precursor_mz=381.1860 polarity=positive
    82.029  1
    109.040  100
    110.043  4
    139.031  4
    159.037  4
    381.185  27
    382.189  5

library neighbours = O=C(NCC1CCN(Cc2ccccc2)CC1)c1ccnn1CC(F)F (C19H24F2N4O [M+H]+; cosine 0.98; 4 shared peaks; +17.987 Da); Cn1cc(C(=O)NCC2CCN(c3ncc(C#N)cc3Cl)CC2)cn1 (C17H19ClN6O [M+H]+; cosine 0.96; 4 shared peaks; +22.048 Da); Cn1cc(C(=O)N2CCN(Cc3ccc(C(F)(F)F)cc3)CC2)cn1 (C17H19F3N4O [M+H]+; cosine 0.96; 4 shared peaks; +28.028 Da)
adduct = [M+H]+
candidate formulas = C9H24ClF3N10O (+3.2 ppm), C19H34ClFS2 (+3.4 ppm), C17H22F2N6O2 (+3.9 ppm), C14H28F4N2O3S (+8.0 ppm); 80 CHNOPSFCl formulas within 10 ppm
formula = C17H22F2N6O2
precursor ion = C17H23F2N6O2+
fragments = 159.037 C6H5F2N2O+; 139.031 C6H4FN2O+; 109.040 C5H5N2O+
smiles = Cn1cc(C(=O)NCC2CCN(C(=O)c3ccnn3CC(F)F)CC2)cn1
instrument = Bruker timsTOF Pro 2
collision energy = 20/40/60 eV combined
ccs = 185.8
